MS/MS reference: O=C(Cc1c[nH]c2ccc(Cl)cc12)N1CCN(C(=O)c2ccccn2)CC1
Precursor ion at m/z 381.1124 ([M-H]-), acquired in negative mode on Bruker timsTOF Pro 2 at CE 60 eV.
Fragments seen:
intense at m/z 164.0269 [C9H7ClN-] 162.0117 [C9H5ClN-] 133.0405 [C7H5N2O-].
moderate at m/z 191.0152 190.0064 [C10H5ClNO-] 135.0556 [C7H7N2O-] 92.0510 [C6H6N-] 78.0353 [C5H4N-].
